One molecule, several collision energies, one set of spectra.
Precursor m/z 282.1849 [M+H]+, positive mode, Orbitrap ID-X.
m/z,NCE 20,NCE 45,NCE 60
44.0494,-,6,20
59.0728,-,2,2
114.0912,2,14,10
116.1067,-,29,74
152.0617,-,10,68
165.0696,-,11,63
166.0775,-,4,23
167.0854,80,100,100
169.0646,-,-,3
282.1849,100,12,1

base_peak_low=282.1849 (C19H24NO+); base_peak_high=167.0854 (C13H11+)
Formula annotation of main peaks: 167.0854 C13H11+; 166.0775 C13H10+; 165.0696 C13H9+; 116.1067 C6H14NO+; 114.0912 C6H12NO+; 44.0494 C2H6N+. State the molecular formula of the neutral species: C19H23NO. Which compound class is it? Benzenoids > Benzene and substituted derivatives > Diphenylmethanes. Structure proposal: CN1CCC(OC(c2ccccc2)c2ccccc2)CC1. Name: diphenylpyraline.
